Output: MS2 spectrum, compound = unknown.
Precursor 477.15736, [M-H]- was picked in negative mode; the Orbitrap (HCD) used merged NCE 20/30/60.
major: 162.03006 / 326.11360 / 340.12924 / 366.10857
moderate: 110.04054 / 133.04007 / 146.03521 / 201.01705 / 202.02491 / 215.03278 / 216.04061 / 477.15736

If [M-H]- is correct, the neutral compound is 477.15736 + 1.0073 = 478.1646 Da.
163 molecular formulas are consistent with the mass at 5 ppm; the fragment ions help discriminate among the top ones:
C17H27FN6O7S +0.1 ppm, 100%
C23H25F3N4O2S -0.8 ppm, 100%
C25H23FN4O5 -1.3 ppm, 100%
Tied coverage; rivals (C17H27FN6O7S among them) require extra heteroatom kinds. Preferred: C25H23FN4O5, -1.3 ppm, RDBE 16.
MS2 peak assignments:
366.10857 C19H16N3O5-, loss of C6H6FN
340.12924 C18H18N3O4-, loss of C7H4FNO
326.11360 C17H16N3O4-, loss of C8H6FNO
215.03278 C10H5N3O3-, loss of C15H17FNO2
202.02491 C9H4N3O3-, loss of C16H18FNO2
201.01705 C9H3N3O3-, loss of C16H19FNO2
162.03006 C7H4N3O2-, loss of C18H18FNO3
Bond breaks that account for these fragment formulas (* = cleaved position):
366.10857 *C(=O)Cn1c(=O)n(CCc2ccc(OC)c(OC)c2)c(=O)c2ncccc21
340.12924 *Cn1c(=O)n(CCc2ccc(OC)c(OC)c2)c(=O)c2ncccc21
326.11360 *n1c(=O)n(CCc2ccc(OC)c(OC)c2)c(=O)c2ncccc21
215.03278 *Cn1c(=O)c2ncccc2n(CC(*)=O)c1=O
Assigned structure n1(CC(=O)Nc2ccc(F)cc2)c(=O)n(CCc2ccc(OC)c(OC)c2)c(=O)c2ncccc21; molecular formula C25H23FN4O5.
